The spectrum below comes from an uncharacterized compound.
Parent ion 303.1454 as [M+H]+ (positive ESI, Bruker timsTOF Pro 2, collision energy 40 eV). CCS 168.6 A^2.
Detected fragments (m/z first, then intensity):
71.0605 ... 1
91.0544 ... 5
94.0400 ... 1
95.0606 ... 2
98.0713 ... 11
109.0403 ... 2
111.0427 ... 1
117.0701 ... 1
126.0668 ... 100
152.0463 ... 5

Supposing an [M+H]+ ion, M works out to 303.1454 - 1.0073 = 302.1381 Da.
My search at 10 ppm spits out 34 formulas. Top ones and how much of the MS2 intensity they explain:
C15H18N4O3 +0.8 ppm, 100%
C12H19FN4O4 -3.0 ppm, 100%
C10H19ClN8O +3.6 ppm, 100%
C9H19N8O2P +4.2 ppm, 100%
C13H23N2O4P -4.7 ppm, 100%
Rather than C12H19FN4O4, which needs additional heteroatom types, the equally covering C15H18N4O3 is selected (+0.8 ppm, RDBE 9).
Breaking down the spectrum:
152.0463 C6H6N3O2+, loss of C9H13NO
126.0668 C5H8N3O+, loss of C10H11NO2
98.0713 C4H8N3+, loss of C11H11NO3
91.0544 C7H7+, loss of C8H12N4O3; benzyl/tropylium
Fragment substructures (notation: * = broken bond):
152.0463 *C(=O)Nc1nccn(C)c1=O
126.0668 *Nc1nccn(C)c1=O
91.0544 *Cc1ccccc1
Match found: C15H18N4O3 / Cn1ccnc(NC(=O)NC(CO)Cc2ccccc2)c1=O
Be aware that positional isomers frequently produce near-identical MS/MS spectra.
